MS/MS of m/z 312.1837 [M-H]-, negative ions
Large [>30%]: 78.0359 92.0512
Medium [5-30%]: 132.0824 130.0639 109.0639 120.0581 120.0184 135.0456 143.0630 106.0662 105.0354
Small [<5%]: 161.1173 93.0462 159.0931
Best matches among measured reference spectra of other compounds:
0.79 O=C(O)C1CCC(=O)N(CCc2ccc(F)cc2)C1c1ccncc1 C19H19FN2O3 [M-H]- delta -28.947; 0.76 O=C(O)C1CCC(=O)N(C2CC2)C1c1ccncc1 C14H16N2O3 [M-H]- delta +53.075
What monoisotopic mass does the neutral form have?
313.1903
Which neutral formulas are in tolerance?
C17H23N5O (+2.3 ppm), C12H23F4N5 (+6.4 ppm), C12H29FN3O3P (-6.6 ppm); 17 CHNOPSFCl formulas within 10 ppm
Elemental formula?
C17H23N5O
Identify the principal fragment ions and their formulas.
135.0456 C6H5N3O-, 132.0824 C9H10N-, 120.0581 C6H6N3-, 92.0512 C6H6N-, 78.0359 C5H4N-
Inferred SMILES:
CCc1cc(NC(=O)N2CCC(c3ccncc3)CC2)n(C)n1
Instrument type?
Bruker timsTOF Pro 2
Which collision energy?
60 eV
Collision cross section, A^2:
186.4
